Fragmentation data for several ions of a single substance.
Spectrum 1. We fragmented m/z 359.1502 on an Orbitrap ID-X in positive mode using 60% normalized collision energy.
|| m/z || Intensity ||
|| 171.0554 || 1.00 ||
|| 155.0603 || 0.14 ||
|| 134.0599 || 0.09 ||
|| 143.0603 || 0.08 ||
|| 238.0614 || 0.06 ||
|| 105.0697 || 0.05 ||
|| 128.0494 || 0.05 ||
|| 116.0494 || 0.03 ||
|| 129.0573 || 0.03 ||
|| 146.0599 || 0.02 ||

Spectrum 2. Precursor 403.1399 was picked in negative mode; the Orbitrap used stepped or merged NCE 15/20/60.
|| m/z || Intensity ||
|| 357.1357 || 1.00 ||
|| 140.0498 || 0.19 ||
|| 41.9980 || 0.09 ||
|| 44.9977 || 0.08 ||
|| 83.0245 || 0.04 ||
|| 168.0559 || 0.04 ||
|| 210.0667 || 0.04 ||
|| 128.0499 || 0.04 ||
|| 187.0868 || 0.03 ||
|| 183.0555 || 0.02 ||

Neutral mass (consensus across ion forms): 358.1429 from 359.1502 as [M+H]+; 358.1417 from 403.1399 as [M+HCOO]-
Formula	C21H18N4O2
Fragments	from the [M+HCOO]- precursor, 357.1357 C21H17N4O2-; 210.0667 C12H8N3O-; 168.0559 C10H6N3-; 83.0245 C3H3N2O-; 41.9980 CNO-
Smiles	O=C(Cc1nnc(-c2ccc3ncccc3c2)o1)NCCc1ccccc1
